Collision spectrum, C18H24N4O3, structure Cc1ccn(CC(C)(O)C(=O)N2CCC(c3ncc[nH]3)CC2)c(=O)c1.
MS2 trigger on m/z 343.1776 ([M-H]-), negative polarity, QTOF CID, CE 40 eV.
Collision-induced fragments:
0-5%:
93.0460 / 133.0758 / 174.1033 / 192.1148
5-30%:
108.0438 / 121.0762 / 122.0605 / 148.0882 / 164.0715 / 178.0971
30-100%:
150.1033 / 220.1095
Ion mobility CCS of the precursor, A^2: 193.3
